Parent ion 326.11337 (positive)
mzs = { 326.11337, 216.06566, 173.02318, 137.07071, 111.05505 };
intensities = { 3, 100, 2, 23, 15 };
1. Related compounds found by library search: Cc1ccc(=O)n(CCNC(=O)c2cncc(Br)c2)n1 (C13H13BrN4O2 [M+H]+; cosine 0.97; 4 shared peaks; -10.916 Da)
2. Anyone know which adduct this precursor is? [M+H]+
3. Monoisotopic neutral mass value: 325.1063
4. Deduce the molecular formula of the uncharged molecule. C17H15N3O4
5. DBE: 12
6. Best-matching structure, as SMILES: N(CCn1nc(C)ccc1=O)C(=O)c1cc(=O)c2ccccc2o1
7. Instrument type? Orbitrap ID-X
8. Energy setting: NCE 30
